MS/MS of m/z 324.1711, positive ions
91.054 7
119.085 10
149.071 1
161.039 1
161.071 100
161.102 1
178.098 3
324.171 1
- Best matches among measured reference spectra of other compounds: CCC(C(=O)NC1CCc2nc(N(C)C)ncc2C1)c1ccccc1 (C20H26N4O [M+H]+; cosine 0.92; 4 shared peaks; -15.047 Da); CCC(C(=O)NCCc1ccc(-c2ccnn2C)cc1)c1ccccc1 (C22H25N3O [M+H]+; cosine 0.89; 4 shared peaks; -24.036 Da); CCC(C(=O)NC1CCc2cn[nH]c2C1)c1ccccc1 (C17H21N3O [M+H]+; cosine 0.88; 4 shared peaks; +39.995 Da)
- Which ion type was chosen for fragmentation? [M+H]+
- What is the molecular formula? C19H21N3O2
- Best-matching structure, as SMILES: CCC(C(=O)NCc1cc(-c2ccco2)n(C)n1)c1ccccc1
- Instrument: Orbitrap ID-X
- Collision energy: 30% (normalized)
